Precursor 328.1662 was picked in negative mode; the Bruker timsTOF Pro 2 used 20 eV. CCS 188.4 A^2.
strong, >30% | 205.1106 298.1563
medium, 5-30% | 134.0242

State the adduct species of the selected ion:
[M-H]-
Formula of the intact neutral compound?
C18H23N3O3
Which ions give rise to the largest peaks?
298.1563 C17H20N3O2-, 205.1106 C12H15NO2-, 134.0242 C7H4NO2-
Groups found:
amide; benzene ring
Annotation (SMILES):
CC(C)(C)CC(=O)Nc1ccc(OCc2noc(C3CC3)n2)cc1
